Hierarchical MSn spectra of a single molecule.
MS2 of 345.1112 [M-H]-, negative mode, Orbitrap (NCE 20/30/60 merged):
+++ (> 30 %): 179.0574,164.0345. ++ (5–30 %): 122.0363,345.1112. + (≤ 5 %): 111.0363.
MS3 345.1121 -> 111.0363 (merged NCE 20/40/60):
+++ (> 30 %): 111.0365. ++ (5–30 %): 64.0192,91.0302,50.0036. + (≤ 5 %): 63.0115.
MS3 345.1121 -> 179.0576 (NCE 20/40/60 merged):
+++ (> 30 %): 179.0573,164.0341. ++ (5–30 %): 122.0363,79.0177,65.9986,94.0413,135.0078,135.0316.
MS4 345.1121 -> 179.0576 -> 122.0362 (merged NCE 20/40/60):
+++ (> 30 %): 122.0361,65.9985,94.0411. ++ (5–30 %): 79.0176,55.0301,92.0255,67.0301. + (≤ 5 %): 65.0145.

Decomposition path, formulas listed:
C15H14FN6O3- -(C10H10N4O3)-> C5H4FN2-
C15H14FN6O3- -(C8H7FN2O)-> C7H7N4O2- -(C2H3NO)-> C5H4N3O-
Formula	C15H15FN6O3
Smiles	c1(=O)n(C)c(=O)c2c(ncn2CCC(=O)Nc2ccncc2F)n1C
